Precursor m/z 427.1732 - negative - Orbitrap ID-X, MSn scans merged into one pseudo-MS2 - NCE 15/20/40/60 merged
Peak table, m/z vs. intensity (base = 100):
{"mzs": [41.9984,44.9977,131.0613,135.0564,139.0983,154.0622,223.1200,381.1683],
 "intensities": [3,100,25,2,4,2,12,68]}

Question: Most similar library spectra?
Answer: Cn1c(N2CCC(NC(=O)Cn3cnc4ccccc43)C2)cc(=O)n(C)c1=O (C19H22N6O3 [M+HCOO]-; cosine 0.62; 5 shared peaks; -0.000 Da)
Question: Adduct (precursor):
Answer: [M+HCOO]-
Question: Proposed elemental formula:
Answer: C19H22N6O3
Question: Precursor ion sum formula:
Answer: C20H23N6O5-
Question: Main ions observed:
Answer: 381.1683 C19H21N6O3-, 223.1200 C10H15N4O2-, 131.0613 C8H7N2-
Question: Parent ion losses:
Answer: CH2O2 (formic acid from the adduct) to 381.1683
Question: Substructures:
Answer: amide, pyridine, pyrrolidine, imidazole, pyrimidine
Question: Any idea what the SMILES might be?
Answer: Cn1c(N2CCC(NC(=O)Cc3cn4ccccc4n3)C2)cc(=O)n(C)c1=O
